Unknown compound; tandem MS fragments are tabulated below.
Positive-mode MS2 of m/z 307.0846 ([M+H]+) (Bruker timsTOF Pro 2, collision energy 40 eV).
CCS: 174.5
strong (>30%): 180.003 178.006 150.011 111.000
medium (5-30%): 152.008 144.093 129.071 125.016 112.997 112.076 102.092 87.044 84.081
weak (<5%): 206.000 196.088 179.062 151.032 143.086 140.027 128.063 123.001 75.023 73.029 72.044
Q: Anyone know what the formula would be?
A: C15H15ClN2O3
Q: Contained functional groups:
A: amide; benzene ring; morpholine; aryl chloride
Q: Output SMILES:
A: CC1CN(C(=O)c2cc(-c3cccc(Cl)c3)no2)CCO1
